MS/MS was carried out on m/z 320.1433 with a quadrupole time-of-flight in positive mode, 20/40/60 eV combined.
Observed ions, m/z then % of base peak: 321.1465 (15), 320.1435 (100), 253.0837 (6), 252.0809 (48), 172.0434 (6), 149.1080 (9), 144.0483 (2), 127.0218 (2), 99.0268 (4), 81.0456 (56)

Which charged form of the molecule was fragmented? [M+H]+
Which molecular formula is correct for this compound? C16H21N3O2S
Write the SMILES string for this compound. O=C1CC2(CCSC2)C(=O)N1Cc1ccn(C2CCCC2)n1
